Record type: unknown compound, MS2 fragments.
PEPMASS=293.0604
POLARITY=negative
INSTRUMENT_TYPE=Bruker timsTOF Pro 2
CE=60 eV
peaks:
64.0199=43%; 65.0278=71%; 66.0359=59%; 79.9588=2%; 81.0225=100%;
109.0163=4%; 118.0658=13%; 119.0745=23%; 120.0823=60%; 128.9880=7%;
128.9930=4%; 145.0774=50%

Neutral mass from [M-H]-: 293.0604 + 1.0073 = 294.0677 Da.
Elemental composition C13H14N2O4S (+0.8 ppm, RDBE 8), picked from 58 formulas within 10 ppm.
Here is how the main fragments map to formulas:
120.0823 C8H10N-, loss of C5H3NO4S
81.0225 C4H3NO-, loss of C9H10NO3S
66.0359 C4H4N-, loss of C9H9NO4S
65.0278 C4H3N-, loss of C9H10NO4S
64.0199 C4H2N-, loss of C9H11NO4S
Fragment-to-structure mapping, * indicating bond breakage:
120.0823 *Nc1ccc(C)c(C)c1
66.0359 *c1c[nH]c(*)c1
65.0278 *c1c[nH]c(*)c1
64.0199 *c1c[nH]c(*)c1
Identity: 4-[(3,4-dimethylphenyl)sulfamoyl]-1H-pyrrole-2-carboxylic acid, C13H14N2O4S, structure Cc1cc(NS(=O)(=O)c2c[nH]c(C(=O)O)c2)ccc1C.
